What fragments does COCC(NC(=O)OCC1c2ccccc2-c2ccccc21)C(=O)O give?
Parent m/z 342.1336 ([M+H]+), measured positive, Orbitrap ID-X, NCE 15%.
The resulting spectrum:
74.0596 -- 40 "C3H8NO+"
88.0389 -- 8 "C3H6NO2+"
120.0651 -- 70 "C4H10NO3+"
164.0552 -- 4 "C5H10NO5+"
179.0854 -- 100 "C14H11+"
